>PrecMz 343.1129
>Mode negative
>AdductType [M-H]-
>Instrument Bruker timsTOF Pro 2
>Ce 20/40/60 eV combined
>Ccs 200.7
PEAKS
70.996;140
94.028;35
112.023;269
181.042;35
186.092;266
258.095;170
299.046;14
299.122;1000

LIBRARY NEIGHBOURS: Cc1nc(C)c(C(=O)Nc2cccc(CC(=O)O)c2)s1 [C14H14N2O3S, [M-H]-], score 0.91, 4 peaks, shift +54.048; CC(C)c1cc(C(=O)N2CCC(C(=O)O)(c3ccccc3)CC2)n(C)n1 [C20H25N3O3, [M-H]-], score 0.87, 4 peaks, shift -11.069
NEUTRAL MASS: 344.1195
FORMULA: C18H20N2O3S
FRAGMENTS: 299.122 C17H19N2OS-, 186.092 C12H12NO-, 112.023 C5H6NS-
NEUTRAL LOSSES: CO2 (carbon dioxide) to 299.122
SMILES: Cc1nc(C)c(C(=O)N2CCC(C(=O)O)(c3ccccc3)CC2)s1
